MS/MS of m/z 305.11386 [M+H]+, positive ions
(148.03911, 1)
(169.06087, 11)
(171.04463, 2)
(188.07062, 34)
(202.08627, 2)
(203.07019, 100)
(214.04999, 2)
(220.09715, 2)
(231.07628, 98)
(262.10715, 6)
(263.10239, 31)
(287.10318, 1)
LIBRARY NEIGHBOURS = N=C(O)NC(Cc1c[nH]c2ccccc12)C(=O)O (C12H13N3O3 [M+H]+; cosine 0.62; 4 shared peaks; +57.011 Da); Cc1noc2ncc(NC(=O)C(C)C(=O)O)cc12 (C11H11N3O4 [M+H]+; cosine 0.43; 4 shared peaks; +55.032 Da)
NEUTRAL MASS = 304.1059
CANDIDATE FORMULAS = C8H13F5N6O (-1.7 ppm), C15H16N2O5 (+2.2 ppm), C13H18F2N2O2S (+2.9 ppm), C18H15F3O (-3.0 ppm), C18H21ClS (+4.4 ppm); 26 CHNOPSFCl formulas within 5 ppm
FORMULA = C15H16N2O5
FRAGMENTS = 263.10239 C13H15N2O4+, 231.07628 C12H11N2O3+, 203.07019 C12H11O3+, 188.07062 C11H10NO2+, 169.06087 C7H9N2O3+
NEUTRAL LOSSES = C2H2O (ketene) to 263.10239
SMILES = COC(=O)C1C2c3ccccc3OC1(C)NC(=O)N2C(C)=O
NAME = (Chimeric precursor selection)
INSTRUMENT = Orbitrap ID-X
COLLISION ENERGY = NCE 20
